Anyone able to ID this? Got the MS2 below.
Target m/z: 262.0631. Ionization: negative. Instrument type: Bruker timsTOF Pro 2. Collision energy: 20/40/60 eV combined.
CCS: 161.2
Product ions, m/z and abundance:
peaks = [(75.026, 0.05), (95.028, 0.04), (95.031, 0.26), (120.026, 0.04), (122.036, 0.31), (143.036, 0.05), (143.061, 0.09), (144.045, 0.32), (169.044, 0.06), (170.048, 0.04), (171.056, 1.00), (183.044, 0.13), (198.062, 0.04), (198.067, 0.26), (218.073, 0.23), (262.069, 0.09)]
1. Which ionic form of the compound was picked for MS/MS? [M-H]-
2. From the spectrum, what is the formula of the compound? C12H10FN3O3
3. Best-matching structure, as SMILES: O=C(O)Cn1cc(NC(=O)c2ccccc2F)cn1
